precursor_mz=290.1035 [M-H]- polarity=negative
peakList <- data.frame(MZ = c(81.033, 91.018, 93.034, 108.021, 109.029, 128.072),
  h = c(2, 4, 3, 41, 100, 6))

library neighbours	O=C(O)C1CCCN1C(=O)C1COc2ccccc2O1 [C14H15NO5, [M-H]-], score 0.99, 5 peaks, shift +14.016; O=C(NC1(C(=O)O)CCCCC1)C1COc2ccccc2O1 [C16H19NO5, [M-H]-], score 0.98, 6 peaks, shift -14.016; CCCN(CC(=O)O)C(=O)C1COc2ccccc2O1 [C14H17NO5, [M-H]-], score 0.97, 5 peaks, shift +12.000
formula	C15H17NO5
precursor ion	C15H16NO5-
name	(2R)-1-(2,3-dihydro-1,4-benzodioxine-2-carbonyl)piperidine-2-carboxylic acid
smiles	O=C(O)C1CCCCN1C(=O)C1COc2ccccc2O1
instrument	Bruker timsTOF Pro 2
collision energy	60 eV
ccs	235.5
